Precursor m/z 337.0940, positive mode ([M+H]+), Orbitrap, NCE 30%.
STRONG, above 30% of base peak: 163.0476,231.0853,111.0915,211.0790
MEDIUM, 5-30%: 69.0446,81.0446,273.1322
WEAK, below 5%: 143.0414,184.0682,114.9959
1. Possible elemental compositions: C12H15F3N4O2S (-0.2 ppm), C13H19F2N2O2PS (-1.7 ppm), C9H22ClFN4O2S2 (+3.1 ppm), C11H14F2N4O6 (-4.2 ppm), C13H16F3N2O3P (+4.9 ppm); 45 CHNOPSFCl formulas within 5 ppm
2. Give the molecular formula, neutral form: C12H15F3N4O2S
3. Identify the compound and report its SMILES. c1(C(F)(F)F)cc(CS(=O)(=O)c2nccn2C(C)C)n(C)n1
